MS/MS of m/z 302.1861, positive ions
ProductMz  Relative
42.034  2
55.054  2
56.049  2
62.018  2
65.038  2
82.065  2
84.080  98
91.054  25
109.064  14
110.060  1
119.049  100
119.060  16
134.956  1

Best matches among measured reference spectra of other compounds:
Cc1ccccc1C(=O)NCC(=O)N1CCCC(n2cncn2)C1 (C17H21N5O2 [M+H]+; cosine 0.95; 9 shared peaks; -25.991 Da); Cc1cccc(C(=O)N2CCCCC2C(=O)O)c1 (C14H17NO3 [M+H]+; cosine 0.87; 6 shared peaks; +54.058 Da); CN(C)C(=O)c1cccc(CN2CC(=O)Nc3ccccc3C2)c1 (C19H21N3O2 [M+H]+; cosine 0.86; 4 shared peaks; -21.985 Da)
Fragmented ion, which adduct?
[M+H]+
Possible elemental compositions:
C17H23N3O2 (-0.7 ppm), C9H25ClFN7O (-1.6 ppm), C12H23F4N3O (+3.6 ppm), C10H20FN9O (+4.4 ppm), C14H24FN3O3 (-4.5 ppm); 10 CHNOPSFCl formulas within 5 ppm
Predicted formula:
C17H23N3O2
What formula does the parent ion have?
C17H24N3O2+
Structure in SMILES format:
Cc1ccc(C(=O)N2CCN(C(=O)CN3CCCC3)C2)cc1
Instrument:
Orbitrap ID-X
CE:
60% (normalized)
